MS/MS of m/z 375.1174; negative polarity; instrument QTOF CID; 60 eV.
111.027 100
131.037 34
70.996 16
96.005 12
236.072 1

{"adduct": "[M-H]-", "neutral_mass": "376.1245", "candidate_formulas": "C22H20N2O2S (+0.3 ppm), C13H21ClN6O5 (-4.0 ppm), C9H17ClF4N10 (-4.1 ppm), C11H26Cl2N6O2S (+8.4 ppm); 131 CHNOPSFCl formulas within 10 ppm", "formula": "C22H20N2O2S", "fragments": "131.037 C8H5NO-; 111.027 C6H7S-; 96.005 C5H4S-", "smiles": "Cc1cc(C(=O)Nc2ccccc2COc2ccc(CC#N)cc2)sc1C"}
